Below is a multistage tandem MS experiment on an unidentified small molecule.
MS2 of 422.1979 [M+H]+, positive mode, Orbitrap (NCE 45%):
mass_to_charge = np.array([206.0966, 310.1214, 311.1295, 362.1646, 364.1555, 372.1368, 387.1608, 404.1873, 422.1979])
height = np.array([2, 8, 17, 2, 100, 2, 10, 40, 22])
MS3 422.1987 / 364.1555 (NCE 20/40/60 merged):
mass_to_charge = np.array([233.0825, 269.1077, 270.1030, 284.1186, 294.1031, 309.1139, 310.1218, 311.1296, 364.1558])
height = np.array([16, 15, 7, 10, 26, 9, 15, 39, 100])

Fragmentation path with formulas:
C26H24N5O+, minus C3H6O gives C23H18N5+
Q: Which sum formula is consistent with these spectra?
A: C26H23N5O
Q: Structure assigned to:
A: Linsitinib
Q: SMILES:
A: CC1(O)CC(c2nc(-c3ccc4ccc(-c5ccccc5)nc4c3)c3c(N)nccn23)C1
